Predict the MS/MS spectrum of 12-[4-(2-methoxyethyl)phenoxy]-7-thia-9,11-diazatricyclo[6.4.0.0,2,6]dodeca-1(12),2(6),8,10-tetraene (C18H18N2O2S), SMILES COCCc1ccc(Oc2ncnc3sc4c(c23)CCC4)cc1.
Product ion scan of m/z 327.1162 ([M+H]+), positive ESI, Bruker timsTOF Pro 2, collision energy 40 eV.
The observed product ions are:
strong (>30%): 121.0652 166.0329 175.0332 295.0904
medium (5-30%): 77.0387 91.0543 93.0699 103.0546 104.0521 130.0655 138.0375 148.0220 150.0376 176.0289 191.0277 252.0798 267.0587 280.0662 297.0899
weak (<5%): 327.1166
Ion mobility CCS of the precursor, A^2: 180.8
